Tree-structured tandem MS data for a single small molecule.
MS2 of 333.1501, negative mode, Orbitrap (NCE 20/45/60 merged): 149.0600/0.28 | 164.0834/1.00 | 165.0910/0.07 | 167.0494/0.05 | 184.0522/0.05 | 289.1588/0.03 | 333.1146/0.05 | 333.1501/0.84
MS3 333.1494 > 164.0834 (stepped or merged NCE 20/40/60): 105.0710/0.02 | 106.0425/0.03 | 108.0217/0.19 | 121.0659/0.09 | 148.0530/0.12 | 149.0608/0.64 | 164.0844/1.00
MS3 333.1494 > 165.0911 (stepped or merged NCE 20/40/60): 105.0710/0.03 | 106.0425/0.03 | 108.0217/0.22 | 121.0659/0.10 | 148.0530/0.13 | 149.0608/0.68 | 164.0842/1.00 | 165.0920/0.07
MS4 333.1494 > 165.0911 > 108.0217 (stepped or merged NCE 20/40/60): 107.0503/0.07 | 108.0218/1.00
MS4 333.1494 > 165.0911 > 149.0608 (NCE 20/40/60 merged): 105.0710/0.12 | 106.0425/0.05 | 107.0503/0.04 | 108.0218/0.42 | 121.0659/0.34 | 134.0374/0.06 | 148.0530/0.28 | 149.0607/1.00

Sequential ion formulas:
C22H21O3- -(C12H9O)-> C10H12O2-
C22H21O3- -(C12H8O)-> C10H13O2- -(C4H9)-> C6H4O2-
C22H21O3- -(C12H8O)-> C10H13O2- -(CH4)-> C9H9O2-
ADDUCT	[M-H]-
FORMULA	C22H22O3
SMILES	CC(C)(C)c1cc(OC(=O)Cc2cccc3ccccc23)ccc1O
NAME	3-tert-butyl-4-hydroxyphenyl1-naphthylacetate
